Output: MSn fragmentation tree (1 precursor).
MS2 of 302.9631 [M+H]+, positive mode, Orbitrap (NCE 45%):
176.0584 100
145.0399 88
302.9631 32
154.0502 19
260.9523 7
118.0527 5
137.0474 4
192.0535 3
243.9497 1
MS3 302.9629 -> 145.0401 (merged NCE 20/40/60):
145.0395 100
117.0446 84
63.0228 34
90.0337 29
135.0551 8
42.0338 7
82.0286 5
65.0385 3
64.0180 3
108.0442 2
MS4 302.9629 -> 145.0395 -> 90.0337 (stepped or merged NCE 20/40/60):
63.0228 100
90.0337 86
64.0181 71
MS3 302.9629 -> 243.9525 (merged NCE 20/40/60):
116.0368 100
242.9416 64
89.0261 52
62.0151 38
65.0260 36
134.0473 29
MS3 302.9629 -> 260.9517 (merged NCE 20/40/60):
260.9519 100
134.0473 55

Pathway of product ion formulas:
C9H8IN2O2+ -(CH3IO)-> C8H5N2O+ -(C2HNO)-> C6H4N+
C9H8IN2O2+ -(C2H2O)-> C7H6IN2O+
Composition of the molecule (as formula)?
C9H7IN2O2
Elucidated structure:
C(=O)(OC)c1ccc2ncc(I)n2c1
